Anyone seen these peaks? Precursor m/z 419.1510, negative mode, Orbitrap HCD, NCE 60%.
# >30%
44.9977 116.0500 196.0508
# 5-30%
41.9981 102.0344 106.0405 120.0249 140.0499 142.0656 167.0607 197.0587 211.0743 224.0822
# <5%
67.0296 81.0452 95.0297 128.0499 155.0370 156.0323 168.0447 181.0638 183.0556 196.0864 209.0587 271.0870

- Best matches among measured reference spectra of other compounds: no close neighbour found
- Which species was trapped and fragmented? [M+HCOO]-
- Formula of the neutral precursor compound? C22H19FN4O
- Top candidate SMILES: Cn1ccnc1C(NC(=O)C1CC1c1ccc(C#N)cc1)c1ccccc1F
